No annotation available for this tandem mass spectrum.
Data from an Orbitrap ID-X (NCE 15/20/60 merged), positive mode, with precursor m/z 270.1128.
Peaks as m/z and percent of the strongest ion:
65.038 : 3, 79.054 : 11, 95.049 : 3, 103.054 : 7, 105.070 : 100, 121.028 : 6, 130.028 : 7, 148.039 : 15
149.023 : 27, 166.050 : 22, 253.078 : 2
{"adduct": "[M+H]+", "formula": "C16H15NO3", "smiles": "CC(NC(=O)c1ccccc1C(=O)O)c1ccccc1"}
